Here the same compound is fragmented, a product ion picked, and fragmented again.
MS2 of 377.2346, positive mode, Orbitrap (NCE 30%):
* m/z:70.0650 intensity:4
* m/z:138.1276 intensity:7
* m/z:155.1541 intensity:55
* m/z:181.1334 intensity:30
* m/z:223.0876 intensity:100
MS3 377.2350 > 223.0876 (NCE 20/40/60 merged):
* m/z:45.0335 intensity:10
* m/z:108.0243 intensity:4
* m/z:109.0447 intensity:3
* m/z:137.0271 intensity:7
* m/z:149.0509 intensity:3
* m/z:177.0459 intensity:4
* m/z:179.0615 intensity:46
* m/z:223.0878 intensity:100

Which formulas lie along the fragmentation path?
C20H30FN4O2+ -(C9H18N2)-> C11H12FN2O2+
- How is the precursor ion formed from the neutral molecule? [M+H]+
- Candidate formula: C20H29FN4O2
- Structural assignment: O=C(Nc1cc(F)cc(N2CCOCC2)c1)N1CCC(C2CCCN2)CC1
